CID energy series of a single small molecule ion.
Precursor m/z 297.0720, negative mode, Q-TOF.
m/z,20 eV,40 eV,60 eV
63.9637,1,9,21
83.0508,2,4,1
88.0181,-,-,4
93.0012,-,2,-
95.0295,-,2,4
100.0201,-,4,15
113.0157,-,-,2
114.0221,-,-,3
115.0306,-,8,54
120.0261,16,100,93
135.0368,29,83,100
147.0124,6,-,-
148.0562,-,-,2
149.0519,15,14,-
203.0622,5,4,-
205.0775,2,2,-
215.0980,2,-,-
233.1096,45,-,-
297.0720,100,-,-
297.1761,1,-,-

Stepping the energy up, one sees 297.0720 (C13H14FN2O3S-) lose its lead to 135.0368 (C7H4FN2-).
1. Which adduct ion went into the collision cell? [M-H]-
2. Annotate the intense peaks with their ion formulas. 233.1096 C13H14FN2O-, 149.0519 C8H6FN2-, 135.0368 C7H4FN2-, 120.0261 C7H3FN-, 115.0306 C7H3N2-, 63.9637 O2S-
3. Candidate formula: C13H15FN2O3S
4. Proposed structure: c1ccc(F)c(C#N)c1NCC1(O)CCS(=O)(=O)CC1
